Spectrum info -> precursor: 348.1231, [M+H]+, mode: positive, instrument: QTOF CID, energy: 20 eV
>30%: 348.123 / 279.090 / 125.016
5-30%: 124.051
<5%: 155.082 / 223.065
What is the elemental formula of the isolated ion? C16H19ClN5O2+
Formula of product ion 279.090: C14H16ClN2O2+
If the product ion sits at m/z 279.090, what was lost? C2H3N3
Any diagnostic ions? 125.016 = chlorobenzyl
Which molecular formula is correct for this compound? C16H18ClN5O2
Anyone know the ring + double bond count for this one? 10
Notes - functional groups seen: amide, lactam, benzene ring, piperazine, aryl chloride
Resolved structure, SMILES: O=C(CCn1cncn1)N1CCN(Cc2ccc(Cl)cc2)C(=O)C1
Best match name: 1-[(4-chlorophenyl)methyl]-4-[3-(1H-1,2,4-triazol-1-yl)propanoyl]piperazin-2-one
